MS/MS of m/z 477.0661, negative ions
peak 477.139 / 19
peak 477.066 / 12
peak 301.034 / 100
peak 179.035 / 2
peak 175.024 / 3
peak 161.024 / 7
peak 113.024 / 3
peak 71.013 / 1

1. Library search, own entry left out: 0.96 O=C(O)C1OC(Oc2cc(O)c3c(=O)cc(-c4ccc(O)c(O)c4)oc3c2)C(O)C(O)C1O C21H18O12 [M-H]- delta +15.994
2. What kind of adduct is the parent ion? [M-H]-
3. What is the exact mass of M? 478.0747
4. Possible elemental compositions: C27H20Cl2O4 (-1.0 ppm), C13H25ClF2O12S (+2.2 ppm), C21H18O13 (-2.9 ppm), C15H16F2N6O8S (+3.2 ppm), C16H15ClF4N8OS (+4.1 ppm); 251 CHNOPSFCl formulas within 5 ppm
5. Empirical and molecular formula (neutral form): C21H18O13
6. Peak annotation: 301.034 C15H9O7-, 161.024 C9H5O3-
7. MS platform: Orbitrap ID-X
8. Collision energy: 20% (normalized)
